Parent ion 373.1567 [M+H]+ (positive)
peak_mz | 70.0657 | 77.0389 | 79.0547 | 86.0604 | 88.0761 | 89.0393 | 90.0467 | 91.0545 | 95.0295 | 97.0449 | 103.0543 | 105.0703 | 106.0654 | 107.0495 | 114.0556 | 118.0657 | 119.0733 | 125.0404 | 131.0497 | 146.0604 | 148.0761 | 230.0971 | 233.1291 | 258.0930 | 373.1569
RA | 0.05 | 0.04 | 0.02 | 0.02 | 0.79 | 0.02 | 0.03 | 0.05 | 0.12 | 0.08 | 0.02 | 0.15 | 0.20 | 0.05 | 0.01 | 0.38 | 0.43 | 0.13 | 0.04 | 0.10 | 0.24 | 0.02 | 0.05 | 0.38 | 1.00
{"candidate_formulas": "C14H27Cl2FN4O2 (-0.2 ppm), C20H21FN2O4 (+2.4 ppm), C12H25FN4O6S (+4.1 ppm); 96 CHNOPSFCl formulas within 10 ppm", "formula": "C20H21FN2O4", "fragments": "258.0930 C15H13FNO2+; 148.0761 C9H10NO+; 119.0733 C8H9N+; 106.0654 C7H8N+; 88.0761 C4H10NO+", "rdbe": "11", "smiles": "O=C(COc1ccc(F)cc1)Nc1ccc(CC(=O)N2CCOCC2)cc1", "instrument": "Bruker timsTOF Pro 2", "collision_energy": "stepped 20/40/60 eV", "ccs": "201.0"}
